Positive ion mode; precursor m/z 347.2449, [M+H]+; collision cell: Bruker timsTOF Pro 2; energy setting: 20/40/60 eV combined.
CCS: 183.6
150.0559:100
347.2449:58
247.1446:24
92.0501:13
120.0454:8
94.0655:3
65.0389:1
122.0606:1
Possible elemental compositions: C19H30N4O2 (+2.2 ppm), C14H28F2N8 (-8.3 ppm), C24H30N2 (-9.5 ppm); 18 CHNOPSFCl formulas within 10 ppm
Elemental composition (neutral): C19H30N4O2
Putative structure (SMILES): O(C)c1nc(C)ccc1C(=O)N1CCCCC(N2CCN(C)CC2)C1
